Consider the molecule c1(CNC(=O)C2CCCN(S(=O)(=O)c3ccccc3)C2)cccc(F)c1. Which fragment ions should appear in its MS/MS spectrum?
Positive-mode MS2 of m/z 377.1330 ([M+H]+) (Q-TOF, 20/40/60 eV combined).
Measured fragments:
s, above 30% of base peak | 77.0387 [C6H5+] / 109.0452 [C7H6F+] / 141.0011 / 170.0278 / 224.0748 / 377.1335 [C19H22FN2O3S+]
m, 5-30% | 83.0728 [C5H9N+] / 126.0720 [C7H9FN+] / 226.0725 / 252.0696 [C12H14NO3S+] / 267.0805 [C12H15N2O3S+]
w, below 5% | 82.0654 [C5H8N+]
